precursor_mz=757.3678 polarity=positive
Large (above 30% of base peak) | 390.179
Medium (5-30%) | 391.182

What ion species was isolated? [2M+Na]+. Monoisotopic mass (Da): 367.1896. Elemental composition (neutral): C21H25N3O3. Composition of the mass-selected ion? C42H50N6NaO6+. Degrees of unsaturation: 11. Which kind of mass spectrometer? Bruker timsTOF Pro 2. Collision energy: 40 eV. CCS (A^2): 261.4.
